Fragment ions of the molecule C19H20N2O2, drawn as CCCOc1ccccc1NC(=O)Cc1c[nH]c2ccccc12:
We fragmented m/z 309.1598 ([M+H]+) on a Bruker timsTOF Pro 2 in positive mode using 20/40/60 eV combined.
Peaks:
**over 30%** 130.066
**5 to 30%** 152.108 110.060 103.055
**up to 5%** 77.039
